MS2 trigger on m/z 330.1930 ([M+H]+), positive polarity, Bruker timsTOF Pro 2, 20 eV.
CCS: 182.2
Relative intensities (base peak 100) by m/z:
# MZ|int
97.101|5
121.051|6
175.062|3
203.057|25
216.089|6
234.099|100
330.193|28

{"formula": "C17H23N5O2", "smiles": "CC1CCCCC1N(C)C(=O)CCc1nc(-c2ncccn2)no1"}
